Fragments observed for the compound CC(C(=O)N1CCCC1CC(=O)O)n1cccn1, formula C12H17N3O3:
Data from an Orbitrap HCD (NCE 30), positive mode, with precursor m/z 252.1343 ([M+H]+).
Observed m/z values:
strong (>30%): 95.0603 166.0866 192.1135
medium (5-30%): 70.0650 94.0651 112.0757 124.0757 156.1021
